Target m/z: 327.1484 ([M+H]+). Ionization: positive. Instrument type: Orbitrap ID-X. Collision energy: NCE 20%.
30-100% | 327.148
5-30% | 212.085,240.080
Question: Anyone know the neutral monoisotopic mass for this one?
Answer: 326.1413
Question: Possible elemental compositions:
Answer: C14H22N4O3S (-0.4 ppm), C13H24ClFN2O4 (+0.8 ppm), C11H20F2N4O5 (+2.9 ppm), C16H23ClN2O3 (+4.3 ppm); 21 CHNOPSFCl formulas within 5 ppm
Question: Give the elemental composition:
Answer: C14H22N4O3S
Question: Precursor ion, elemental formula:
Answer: C14H23N4O3S+
Question: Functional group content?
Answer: amide, morpholine
Question: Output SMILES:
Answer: CC(C)c1nnc(N2CCOC(C(=O)N3CCOCC3)C2)s1
